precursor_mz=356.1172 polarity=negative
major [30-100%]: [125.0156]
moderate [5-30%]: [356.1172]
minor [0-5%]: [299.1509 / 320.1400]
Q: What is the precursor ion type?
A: [M-H]-
Q: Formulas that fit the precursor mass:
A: C19H20ClN3O2 (+0.2 ppm), C9H18ClF2N9O2 (+1.3 ppm), C12H20ClN9S (-1.7 ppm); 72 CHNOPSFCl formulas within 10 ppm
Q: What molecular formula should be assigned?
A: C19H20ClN3O2
Q: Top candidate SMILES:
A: CN1C(=O)CC(CNC(=O)Cc2ccccc2Cl)C1c1cccnc1
Q: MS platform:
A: Bruker timsTOF Pro 2
Q: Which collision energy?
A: 20 eV
Q: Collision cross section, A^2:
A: 182.9
